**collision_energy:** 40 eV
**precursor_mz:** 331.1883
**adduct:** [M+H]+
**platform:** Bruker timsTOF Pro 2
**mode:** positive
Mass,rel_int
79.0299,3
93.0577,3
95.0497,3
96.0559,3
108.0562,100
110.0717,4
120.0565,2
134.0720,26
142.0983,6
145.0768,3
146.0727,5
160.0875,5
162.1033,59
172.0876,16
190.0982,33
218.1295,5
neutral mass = 330.1804
precursor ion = C16H23N6O2+
fragments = 190.0982 C10H12N3O+; 172.0876 C10H10N3+; 162.1033 C9H12N3+; 134.0720 C7H8N3+; 108.0562 C5H6N3+
formula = C16H22N6O2
rdbe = 9
groups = amide, methoxy, aniline nitrogen, piperidine, pyrazole
smiles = COCCn1ccc(NC(=O)C2CCN(c3cnccn3)CC2)n1
